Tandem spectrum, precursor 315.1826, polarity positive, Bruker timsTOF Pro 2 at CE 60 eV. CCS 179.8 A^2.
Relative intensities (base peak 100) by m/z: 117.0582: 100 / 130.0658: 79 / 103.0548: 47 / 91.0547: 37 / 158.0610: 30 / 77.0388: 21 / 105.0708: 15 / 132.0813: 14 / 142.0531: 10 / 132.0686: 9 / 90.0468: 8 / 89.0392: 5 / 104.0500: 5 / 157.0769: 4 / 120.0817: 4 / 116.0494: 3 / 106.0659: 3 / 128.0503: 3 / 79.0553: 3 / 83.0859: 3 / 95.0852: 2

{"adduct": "[M+H]+", "formula": "C17H22N4O2", "smiles": "CCCC1(NC(=O)c2cn(-c3ccc(C)cc3)nn2)CCOC1"}
